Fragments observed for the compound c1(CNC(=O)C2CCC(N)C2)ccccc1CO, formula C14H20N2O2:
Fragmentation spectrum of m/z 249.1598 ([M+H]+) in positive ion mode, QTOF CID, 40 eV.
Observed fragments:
>30%: 77.039,91.054,93.070,112.076,118.065,120.081. 5-30%: 67.054,121.065.
